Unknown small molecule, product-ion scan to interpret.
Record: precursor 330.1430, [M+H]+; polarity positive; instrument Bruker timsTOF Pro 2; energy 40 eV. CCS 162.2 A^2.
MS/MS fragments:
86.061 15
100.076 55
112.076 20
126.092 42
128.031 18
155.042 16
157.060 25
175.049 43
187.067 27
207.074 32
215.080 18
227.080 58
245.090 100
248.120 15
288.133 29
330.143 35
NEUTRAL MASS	329.1351
PRECURSOR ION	C15H19F3N3O2+
FRAGMENTS	288.133 C13H17F3N3O+; 245.090 C11H12F3N2O+; 227.080 C11H10F3N2+; 215.080 C10H10F3N2+; 126.092 C7H12NO+; 112.076 C6H10NO+; 100.076 C5H10NO+; 86.061 C4H8NO+
NEUTRAL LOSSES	C2H2O (ketene) to 288.133
DIAGNOSTIC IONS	100.076 = methylene-morpholinium
FORMULA	C15H18F3N3O2
RDBE	7
GROUPS	amide, aniline nitrogen, pyridine, piperidine, morpholine, trifluoromethyl
SMILES	CC(=O)N1CCOC2CCN(c3ncccc3C(F)(F)F)CC21
NAME	1-{6-[3-(trifluoromethyl)pyridin-2-yl]-octahydro-2H-pyrido[4,3-b][1,4]oxazin-4-yl}ethan-1-one
